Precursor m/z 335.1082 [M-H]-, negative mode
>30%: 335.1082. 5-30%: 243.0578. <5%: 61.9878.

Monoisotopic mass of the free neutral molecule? 336.1157. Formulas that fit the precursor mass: C17H16N6S (-0.7 ppm), C9H20N8O2S2 (+1.2 ppm), C24H16O2 (+1.3 ppm), C12H19F2N4O3P (-2.4 ppm), C16H20F4OS (-4.8 ppm); 38 CHNOPSFCl formulas within 5 ppm. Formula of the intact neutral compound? C17H16N6S. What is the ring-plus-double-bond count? 13. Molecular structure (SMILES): C(C)c1nc(Nc2cnn(Cc3ccccn3)c2)c2ccsc2n1. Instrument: Orbitrap ID-X. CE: NCE 20.
